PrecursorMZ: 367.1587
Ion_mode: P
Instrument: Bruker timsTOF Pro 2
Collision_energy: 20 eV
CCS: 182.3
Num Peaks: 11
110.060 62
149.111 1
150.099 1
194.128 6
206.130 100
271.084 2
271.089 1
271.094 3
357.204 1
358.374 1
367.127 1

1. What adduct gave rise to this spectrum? [M+H]+
2. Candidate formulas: C17H20F2N4O3 (+2.9 ppm), C18H27N2O2PS (-4.5 ppm), C16H24F2O7 (+6.6 ppm), C12H23FN6O4S (+7.8 ppm); 82 CHNOPSFCl formulas within 10 ppm
3. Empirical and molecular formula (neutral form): C17H20F2N4O3
4. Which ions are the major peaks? 194.128 C10H16N3O+, 110.060 C6H8NO+
5. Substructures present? amide; lactam; furan; pyrazole
6. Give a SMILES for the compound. Cc1c(C2C(CNC(=O)c3ccc(C(F)F)o3)CC(=O)N2C)cnn1C
